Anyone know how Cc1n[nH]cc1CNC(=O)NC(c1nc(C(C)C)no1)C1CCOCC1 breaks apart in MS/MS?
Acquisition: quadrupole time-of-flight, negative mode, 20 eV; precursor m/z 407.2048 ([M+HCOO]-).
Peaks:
{"moz": [155.083, 249.135, 267.146, 361.199],
 "rel_int": [2, 9, 72, 100],
 "annotation": ["C7H11N2O2-", "C12H17N4O2-", "C12H19N4O3-", "C17H25N6O3-"]}
